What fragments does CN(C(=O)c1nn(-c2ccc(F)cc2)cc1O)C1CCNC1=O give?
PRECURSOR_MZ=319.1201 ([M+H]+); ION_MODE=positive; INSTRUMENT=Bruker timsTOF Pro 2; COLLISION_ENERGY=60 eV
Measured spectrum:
strong (>30%): 95.030 [C6H4F+] 122.041
medium (5-30%): 75.024 150.036 205.041 [C10H6FN2O2+]
weak (<5%): 74.016 113.040
Ion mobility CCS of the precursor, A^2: 170.6
